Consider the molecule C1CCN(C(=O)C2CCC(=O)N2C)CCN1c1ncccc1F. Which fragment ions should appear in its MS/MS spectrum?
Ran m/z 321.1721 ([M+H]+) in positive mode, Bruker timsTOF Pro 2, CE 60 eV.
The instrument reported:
peak 98.0608 / 100
peak 70.0660 / 13
peak 125.0513 / 8
peak 139.0666 / 3
CCS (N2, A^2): 167.0
